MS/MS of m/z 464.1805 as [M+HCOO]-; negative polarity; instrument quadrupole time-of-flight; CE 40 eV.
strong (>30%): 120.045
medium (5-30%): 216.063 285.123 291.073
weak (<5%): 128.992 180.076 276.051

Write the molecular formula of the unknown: C22H24F3N3O2
Deduced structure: O=C(NCCC(=O)N1CCN(Cc2cccc(C(F)(F)F)c2)CC1)c1ccccc1
Identify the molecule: N-[3-oxo-3-(4-{[3-(trifluoromethyl)phenyl]methyl}piperazin-1-yl)propyl]benzamide
